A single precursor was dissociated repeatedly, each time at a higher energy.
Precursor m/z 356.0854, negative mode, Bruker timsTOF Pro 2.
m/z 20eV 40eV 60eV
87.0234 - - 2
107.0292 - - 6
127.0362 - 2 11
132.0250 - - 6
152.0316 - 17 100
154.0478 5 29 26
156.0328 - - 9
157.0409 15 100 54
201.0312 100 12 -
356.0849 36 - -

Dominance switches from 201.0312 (C10H5N2O3-) to 152.0316 (C8H4F2N-) across the collision energy range.
adduct: [M-H]-
fragments: 201.0312 C10H5N2O3-, 157.0409 C9H5N2O-, 154.0478 C8H6F2N-, 152.0316 C8H4F2N-, 127.0362 C7H5F2-
formula: C18H13F2N3O3
smiles: O=C(Cn1c(=O)[nH]c2ccccc2c1=O)N1CCc2c(F)cc(F)cc21
name: 3-[2-(4,6-difluoro-2,3-dihydro-1H-indol-1-yl)-2-oxoethyl]-1,2,3,4-tetrahydroquinazoline-2,4-dione
